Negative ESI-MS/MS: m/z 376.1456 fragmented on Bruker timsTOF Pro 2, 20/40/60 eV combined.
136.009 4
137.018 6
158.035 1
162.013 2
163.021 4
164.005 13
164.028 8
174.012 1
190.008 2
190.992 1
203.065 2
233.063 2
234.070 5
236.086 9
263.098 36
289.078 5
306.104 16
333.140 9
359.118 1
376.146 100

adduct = [M-H]-
neutral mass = 377.1522
formula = C17H23N5O3S
groups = amide, urea, benzene ring, thiazole
smiles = CCCC(=O)Nc1nc2ccc(NC(=O)C(CCC)NC(N)=O)cc2s1
